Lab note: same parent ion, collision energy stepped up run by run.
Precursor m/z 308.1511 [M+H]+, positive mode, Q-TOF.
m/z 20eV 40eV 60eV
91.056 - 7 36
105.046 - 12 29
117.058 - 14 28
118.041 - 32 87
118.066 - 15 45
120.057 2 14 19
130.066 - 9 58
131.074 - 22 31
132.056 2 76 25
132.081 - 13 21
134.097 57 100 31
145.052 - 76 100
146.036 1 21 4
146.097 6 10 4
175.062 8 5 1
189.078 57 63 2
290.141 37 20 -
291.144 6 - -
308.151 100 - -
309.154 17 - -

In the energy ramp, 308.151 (C17H18N5O+) starts as the base peak and 145.052 (C7H5N4+) ends as it.
- Determine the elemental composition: C17H17N5O
- Elucidated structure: CN1CCN(C(=O)c2nccn3ccnc23)Cc2ccccc21
- Name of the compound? 4-{imidazo[1,2-a]pyrazine-8-carbonyl}-1-methyl-2,3,4,5-tetrahydro-1H-1,4-benzodiazepine
